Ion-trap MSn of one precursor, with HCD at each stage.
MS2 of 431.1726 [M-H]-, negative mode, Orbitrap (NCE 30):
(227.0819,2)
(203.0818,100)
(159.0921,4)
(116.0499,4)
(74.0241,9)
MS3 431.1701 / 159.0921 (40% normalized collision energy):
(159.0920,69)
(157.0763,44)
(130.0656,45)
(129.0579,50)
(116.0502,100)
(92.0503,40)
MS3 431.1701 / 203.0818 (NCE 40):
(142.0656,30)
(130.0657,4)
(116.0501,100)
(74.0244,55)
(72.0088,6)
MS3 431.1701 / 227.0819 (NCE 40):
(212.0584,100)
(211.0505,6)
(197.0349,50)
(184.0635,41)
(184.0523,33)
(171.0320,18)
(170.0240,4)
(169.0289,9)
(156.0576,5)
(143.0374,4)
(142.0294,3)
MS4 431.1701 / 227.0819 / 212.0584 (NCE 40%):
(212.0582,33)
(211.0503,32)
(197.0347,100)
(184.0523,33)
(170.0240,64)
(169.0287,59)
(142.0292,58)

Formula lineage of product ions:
C24H23N4O4-, minus C14H12N2O4 gives C10H11N2-
C24H23N4O4-, minus C13H12N2O2 gives C11H11N2O2-
C24H23N4O4-, minus C11H12N2O2 gives C13H11N2O2-, minus CH3 gives C12H8N2O2-
Question: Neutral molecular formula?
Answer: C24H24N4O4
Question: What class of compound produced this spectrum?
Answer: Organic acids and derivatives / Carboxylic acids and derivatives
Question: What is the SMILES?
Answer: COc1ccc(-c2n[nH]c(C)c2CC(=O)NC(Cc2c[nH]c3ccccc23)C(=O)O)cc1
